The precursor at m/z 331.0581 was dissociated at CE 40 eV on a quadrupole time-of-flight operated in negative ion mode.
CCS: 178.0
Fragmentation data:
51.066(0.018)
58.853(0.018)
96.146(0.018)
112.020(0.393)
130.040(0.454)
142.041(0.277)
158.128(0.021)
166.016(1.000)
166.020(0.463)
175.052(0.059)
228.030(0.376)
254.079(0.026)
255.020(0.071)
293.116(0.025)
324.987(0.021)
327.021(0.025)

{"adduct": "[M-H]-", "neutral_mass": "332.0652", "formula": "C13H12ClF3N4O", "smiles": "C1(C(F)(F)F)CN(c2ncc(Cl)c(C)c2C#N)CC1C(N)=O"}
